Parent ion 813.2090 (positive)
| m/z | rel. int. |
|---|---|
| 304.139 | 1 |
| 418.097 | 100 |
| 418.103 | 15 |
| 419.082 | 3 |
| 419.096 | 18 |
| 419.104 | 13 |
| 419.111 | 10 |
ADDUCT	[2M+Na]+
FORMULA	C18H16F3N3O4
INSTRUMENT	Bruker timsTOF Pro 2
COLLISION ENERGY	20 eV
CCS	259.7
